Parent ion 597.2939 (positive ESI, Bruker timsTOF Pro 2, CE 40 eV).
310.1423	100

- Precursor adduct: [2M+Na]+
- What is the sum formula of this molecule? C17H21NO3
- Formula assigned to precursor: C34H42N2NaO6+
